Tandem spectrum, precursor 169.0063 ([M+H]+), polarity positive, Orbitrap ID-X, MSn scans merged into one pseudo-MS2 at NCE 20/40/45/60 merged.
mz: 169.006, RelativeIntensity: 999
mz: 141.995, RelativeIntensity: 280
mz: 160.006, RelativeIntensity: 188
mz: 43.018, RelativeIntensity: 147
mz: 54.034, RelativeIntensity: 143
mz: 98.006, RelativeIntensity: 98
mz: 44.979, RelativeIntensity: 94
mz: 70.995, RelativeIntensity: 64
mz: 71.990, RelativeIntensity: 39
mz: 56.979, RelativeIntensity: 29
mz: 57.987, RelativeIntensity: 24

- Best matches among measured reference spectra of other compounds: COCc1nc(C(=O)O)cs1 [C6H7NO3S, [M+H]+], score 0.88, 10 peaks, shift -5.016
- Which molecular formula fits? C6H4N2O2S
- Any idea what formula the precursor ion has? C6H5N2O2S+
- Any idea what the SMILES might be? O=C(O)c1csc2cncn12
